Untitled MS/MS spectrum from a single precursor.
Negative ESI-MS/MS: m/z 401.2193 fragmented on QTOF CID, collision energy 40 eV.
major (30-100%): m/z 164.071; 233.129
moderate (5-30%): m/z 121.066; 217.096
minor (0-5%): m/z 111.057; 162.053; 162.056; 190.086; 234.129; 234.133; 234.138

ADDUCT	[M-H]-
FORMULA	C21H30N4O4
SMILES	CCCN1CC(NC(=O)N2CCN(C(=O)c3ccc(C)c(OC)c3)CC2)CC1=O
NAME	4-(3-methoxy-4-methylbenzoyl)-N-(5-oxo-1-propylpyrrolidin-3-yl)piperazine-1-carboxamide
